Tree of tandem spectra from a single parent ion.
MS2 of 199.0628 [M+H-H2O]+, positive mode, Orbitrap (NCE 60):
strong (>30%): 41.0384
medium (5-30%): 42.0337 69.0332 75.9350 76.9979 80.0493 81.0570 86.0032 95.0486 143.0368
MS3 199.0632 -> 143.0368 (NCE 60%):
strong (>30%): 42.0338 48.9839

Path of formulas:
C9H12ClN2O+ -(C3H4O)-> C6H8ClN2+
{"formula": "C9H13ClN2O2", "smiles": "Cc1nn(CC(C)C(=O)O)c(C)c1Cl"}
